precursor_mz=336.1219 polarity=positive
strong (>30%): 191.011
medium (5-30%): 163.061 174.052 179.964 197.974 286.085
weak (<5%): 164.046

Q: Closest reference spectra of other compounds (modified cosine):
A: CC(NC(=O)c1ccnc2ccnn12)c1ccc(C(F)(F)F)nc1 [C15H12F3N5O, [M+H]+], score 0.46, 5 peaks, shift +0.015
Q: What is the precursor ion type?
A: [M+H]+
Q: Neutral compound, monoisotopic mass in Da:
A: 335.1145
Q: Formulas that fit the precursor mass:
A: C14H18N5O3P (-0.3 ppm), C15H17F4NO3 (+0.5 ppm), C15H18ClN5O2 (-0.8 ppm), C12H21N3O6S (-1.4 ppm); 35 CHNOPSFCl formulas within 5 ppm
Q: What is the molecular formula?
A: C15H17F4NO3
Q: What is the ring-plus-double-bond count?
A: 6
Q: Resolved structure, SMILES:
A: COCC1(O)CCN(C(=O)c2cc(C(F)(F)F)ccc2F)CC1
Q: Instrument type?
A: Orbitrap ID-X
Q: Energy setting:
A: 30% (normalized)
